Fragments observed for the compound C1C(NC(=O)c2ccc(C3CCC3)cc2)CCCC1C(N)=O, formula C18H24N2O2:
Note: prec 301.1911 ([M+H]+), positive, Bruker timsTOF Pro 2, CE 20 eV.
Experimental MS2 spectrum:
125.1075=11 = C7H13N2+ | 131.0497=3 = C9H7O+ | 159.0811=100 = C11H11O+ | 284.1646=7 = C18H22NO2+ | 301.1918=14 = C18H25N2O2+
Ion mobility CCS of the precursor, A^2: 178.4
